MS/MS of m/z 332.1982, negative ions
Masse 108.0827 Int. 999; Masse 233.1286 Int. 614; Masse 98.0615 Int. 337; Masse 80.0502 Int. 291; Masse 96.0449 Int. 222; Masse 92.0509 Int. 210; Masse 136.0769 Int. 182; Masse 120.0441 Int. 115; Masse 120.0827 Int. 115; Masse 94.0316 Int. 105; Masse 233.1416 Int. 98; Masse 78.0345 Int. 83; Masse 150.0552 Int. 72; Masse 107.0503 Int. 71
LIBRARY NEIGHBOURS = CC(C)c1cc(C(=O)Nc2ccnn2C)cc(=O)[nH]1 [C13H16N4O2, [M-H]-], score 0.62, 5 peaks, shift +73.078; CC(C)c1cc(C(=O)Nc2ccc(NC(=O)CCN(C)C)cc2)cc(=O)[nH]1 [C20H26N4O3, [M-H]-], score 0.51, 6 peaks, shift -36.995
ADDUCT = [M-H]-
NEUTRAL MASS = 333.2052
FORMULA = C18H27N3O3
FRAGMENTS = 233.1286 C13H17N2O2-; 136.0769 C8H10NO-; 120.0441 C7H6NO-; 108.0827 C7H10N-; 98.0615 C5H8NO-; 96.0449 C5H6NO-; 92.0509 C6H6N-; 80.0502 C5H6N-
RDBE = 7
NAME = 1-[2-(propan-2-yl)-1H-pyrrole-3-carbonyl]-3-(pyrrolidine-1-carbonyl)piperidin-3-ol
SMILES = c1c[nH]c(C(C)C)c1C(=O)N1CCCC(O)(C(=O)N2CCCC2)C1
INSTRUMENT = Bruker timsTOF Pro 2
COLLISION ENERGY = 60 eV
CCS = 185.4
